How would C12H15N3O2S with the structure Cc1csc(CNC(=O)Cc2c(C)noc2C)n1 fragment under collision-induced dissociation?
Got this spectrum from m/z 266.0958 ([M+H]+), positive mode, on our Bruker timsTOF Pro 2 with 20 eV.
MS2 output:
110.0608 16
112.0224 100
129.0490 40
266.0962 60
